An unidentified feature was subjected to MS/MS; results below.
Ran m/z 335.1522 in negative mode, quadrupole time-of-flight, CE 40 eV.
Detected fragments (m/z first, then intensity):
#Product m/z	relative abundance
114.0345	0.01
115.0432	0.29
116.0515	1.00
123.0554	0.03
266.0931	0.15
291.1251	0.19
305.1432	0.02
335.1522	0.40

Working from [M-H]-: M = 335.1522 + 1.0073 = 336.1595 Da.
43 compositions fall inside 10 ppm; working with C19H20N4O2 (+2.5 ppm; RDBE 12).
Interpreting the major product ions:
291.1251 C17H15N4O-, loss of C2H4O
116.0515 C8H6N-, loss of C11H13N3O2
115.0432 C8H5N-, loss of C11H14N3O2
Each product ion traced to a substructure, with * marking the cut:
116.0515 *c1ccc2cc[nH]c2c1
115.0432 *c1ccc2cc[nH]c2c1
Pretty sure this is O=C(NCc1cccc(N2CCOCC2)n1)c1ccc2cc[nH]c2c1 - formula checks out as C19H20N4O2.
